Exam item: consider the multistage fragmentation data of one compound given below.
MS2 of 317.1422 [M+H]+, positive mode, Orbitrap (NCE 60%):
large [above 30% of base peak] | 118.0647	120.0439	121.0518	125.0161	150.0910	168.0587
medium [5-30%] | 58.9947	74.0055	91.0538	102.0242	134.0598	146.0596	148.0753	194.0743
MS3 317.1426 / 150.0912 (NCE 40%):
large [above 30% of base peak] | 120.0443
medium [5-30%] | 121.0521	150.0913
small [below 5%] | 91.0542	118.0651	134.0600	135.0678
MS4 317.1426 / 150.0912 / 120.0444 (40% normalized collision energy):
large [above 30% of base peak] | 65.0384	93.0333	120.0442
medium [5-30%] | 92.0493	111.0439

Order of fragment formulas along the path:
C16H21N4OS+, minus C7H9N3S gives C9H12NO+, minus C2H6 gives C7H6NO+
FORMULA	C16H20N4OS
SMILES	COc1ccccc1N1CCN(c2nnc(C3CC3)s2)CC1
NAME	1-(5-cyclopropyl-1,3,4-thiadiazol-2-yl)-4-(2-methoxyphenyl)piperazine
